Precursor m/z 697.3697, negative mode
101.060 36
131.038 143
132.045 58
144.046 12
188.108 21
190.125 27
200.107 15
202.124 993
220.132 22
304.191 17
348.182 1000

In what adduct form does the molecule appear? [2M-H]-
Molecular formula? C19H27NO5
Annotate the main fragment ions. 348.182 C19H26NO5-; 202.124 C13H16NO-; 132.045 C8H6NO-; 131.038 C8H5NO-; 101.060 C5H9O2-
Molecule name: (2R)-4-methyl-2-({2-[(oxan-4-yloxy)methyl]phenyl}formamido)pentanoic acid
Tentative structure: CC(C)CC(NC(=O)c1ccccc1COC1CCOCC1)C(=O)O
Instrument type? Bruker timsTOF Pro 2
Collision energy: 60 eV
CCS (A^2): 263.0
